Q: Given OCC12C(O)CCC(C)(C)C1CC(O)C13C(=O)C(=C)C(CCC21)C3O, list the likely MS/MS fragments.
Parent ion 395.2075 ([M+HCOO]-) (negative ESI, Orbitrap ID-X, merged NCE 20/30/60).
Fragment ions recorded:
44.998:100 395.206:42 349.200:17 331.190:14 313.180:4 177.091:2
